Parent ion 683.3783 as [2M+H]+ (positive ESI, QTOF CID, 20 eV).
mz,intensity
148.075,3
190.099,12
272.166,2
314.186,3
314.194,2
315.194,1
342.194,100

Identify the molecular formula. C18H23N5O2. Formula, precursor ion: C36H47N10O4+. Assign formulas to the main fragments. 342.194 C18H24N5O2+. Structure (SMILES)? O=C(NC1CCCC2OCCC12)C(Cc1ccccc1)n1cnnn1.
